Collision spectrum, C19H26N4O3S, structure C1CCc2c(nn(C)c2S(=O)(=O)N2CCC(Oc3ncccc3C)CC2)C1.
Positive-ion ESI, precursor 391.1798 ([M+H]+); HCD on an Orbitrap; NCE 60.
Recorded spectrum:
large (over 30%): 67.0541 [C5H7+]; 93.0446 [C5H5N2+]; 94.0651 [C6H8N+]; 110.0600 [C6H8NO+]; 135.0916 [C8H11N2+]; 199.0536 [C8H11N2O2S+]. medium (5 to 30%): 81.0572 [C5H7N+]; 82.0650 [C5H8N+]; 132.0681 [C8H8N2+]; 133.0760 [C8H9N2+]; 134.0837 [C8H10N2+]; 136.0995 [C8H12N2+]; 150.0787; 151.0865; 181.0431 [C8H9N2OS+]; 228.0803 [C9H14N3O2S+].
